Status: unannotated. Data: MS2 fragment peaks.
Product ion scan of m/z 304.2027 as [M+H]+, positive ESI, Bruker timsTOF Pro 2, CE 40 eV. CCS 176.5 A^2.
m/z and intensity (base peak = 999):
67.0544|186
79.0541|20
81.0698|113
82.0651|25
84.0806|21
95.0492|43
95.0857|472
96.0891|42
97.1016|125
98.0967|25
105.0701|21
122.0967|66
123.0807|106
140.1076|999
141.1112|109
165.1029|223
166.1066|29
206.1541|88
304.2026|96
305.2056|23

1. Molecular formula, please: C17H25N3O2
2. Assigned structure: CCc1noc(C2CCC(NC(=O)C3C4CCC3CC4)C2)n1
